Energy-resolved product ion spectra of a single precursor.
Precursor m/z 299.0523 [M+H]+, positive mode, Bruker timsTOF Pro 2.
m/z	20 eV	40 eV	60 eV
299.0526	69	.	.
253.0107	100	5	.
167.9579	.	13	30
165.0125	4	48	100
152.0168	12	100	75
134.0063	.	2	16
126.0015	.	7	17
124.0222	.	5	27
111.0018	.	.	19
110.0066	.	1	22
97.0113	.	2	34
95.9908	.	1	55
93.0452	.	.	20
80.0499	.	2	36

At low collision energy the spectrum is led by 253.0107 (C10H9N2O2S2+); at high energy, 165.0125 (C7H5N2OS+) takes over.
Annotated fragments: 253.0107 C10H9N2O2S2+; 167.9579 C6H2NOS2+; 165.0125 C7H5N2OS+. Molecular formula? C12H14N2O3S2. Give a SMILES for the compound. CCOC(=O)C(C)Sc1nc2ccsc2c(=O)n1C.
